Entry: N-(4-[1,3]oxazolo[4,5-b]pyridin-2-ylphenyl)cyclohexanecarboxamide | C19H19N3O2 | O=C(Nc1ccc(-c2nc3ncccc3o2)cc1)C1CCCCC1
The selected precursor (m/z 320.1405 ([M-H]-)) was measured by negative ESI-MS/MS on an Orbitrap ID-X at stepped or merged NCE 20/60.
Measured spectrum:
- +++ 30-100%: 227.119, 320.140
- ++ 5-30%: 117.046, 210.067
